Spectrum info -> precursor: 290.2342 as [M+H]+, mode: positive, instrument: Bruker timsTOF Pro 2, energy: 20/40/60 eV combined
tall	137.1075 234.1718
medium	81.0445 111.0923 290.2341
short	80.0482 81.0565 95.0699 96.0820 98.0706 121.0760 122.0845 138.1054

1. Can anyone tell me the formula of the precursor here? C16H28N5+
2. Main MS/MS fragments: 234.1718 C12H20N5+; 137.1075 C8H13N2+; 122.0845 C7H10N2+; 111.0923 C6H11N2+; 81.0445 C4H5N2+
3. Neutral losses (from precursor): C4H8 (butene) to 234.1718
4. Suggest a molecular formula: C16H27N5
5. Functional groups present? secondary amine; pyrazole
6. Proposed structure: Cc1nn(C)c(C)c1C(C)NCc1cnn(C(C)(C)C)c1
7. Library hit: [(1-tert-butyl-1H-pyrazol-4-yl)methyl][1-(1,3,5-trimethyl-1H-pyrazol-4-yl)ethyl]amine
